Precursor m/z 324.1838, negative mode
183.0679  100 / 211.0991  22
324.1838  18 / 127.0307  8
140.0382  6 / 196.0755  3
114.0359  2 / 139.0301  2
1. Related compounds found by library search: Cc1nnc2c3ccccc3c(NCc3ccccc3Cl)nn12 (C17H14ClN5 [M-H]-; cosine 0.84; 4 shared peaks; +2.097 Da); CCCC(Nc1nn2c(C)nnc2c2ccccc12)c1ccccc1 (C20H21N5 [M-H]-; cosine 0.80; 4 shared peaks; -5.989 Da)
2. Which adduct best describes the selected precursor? [M-H]-
3. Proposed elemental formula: C18H23N5O
4. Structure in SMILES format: CCC(C)(C)NC(=O)C(C)n1c(C)nnc1-c1cccc(C#N)c1
5. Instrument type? Bruker timsTOF Pro 2
6. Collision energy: 20/40/60 eV combined
7. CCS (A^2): 186.1
